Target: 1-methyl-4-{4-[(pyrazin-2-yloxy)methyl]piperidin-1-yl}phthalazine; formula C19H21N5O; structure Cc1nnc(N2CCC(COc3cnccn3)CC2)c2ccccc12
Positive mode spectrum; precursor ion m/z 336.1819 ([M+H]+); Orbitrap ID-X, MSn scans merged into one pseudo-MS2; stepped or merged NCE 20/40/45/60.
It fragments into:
m/e|I(rel) (%)|annotation
130.0399|11|
143.0603|23|C9H7N2+
145.0760|6|C9H9N2+
172.0869|41|C10H10N3+
186.1026|8|C11H12N3+
212.1183|12|C13H14N3+
240.1495|100|C15H18N3+
336.1816|96|C19H22N5O+
